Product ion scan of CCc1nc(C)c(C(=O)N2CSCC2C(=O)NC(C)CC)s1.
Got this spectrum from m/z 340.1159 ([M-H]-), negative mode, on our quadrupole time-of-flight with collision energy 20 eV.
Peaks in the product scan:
m/z 70.9964; 3% | 126.0379; 29% | 158.0639; 75% | 167.0824; 100% | 195.0602; 5% | 213.0155; 11% | 294.1282; 70%
